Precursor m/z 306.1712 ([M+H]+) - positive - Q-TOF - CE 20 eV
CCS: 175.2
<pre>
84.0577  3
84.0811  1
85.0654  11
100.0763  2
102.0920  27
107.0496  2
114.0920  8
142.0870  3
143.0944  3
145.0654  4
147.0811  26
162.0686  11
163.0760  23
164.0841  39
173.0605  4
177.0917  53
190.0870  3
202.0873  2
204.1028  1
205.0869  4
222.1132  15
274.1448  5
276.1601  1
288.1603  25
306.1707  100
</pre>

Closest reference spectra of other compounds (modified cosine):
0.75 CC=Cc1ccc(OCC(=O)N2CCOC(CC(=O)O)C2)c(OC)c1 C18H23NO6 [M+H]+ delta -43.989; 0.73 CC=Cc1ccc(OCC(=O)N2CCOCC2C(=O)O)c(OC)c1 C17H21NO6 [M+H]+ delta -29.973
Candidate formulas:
C17H23NO4 (+4.0 ppm), C15H20FN5O (-4.1 ppm), C15H25F2NOS (+4.7 ppm), C12H24ClN5O2 (+6.8 ppm), C12H21F2N5O2 (-7.9 ppm); 19 CHNOPSFCl formulas within 10 ppm
What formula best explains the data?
C17H23NO4
Fragment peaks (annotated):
177.0917 C11H13O2+; 164.0841 C10H12O2+; 102.0920 C5H12NO+
SMILES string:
COc1cc(C=CC)ccc1OCC(=O)NCC1CCCO1
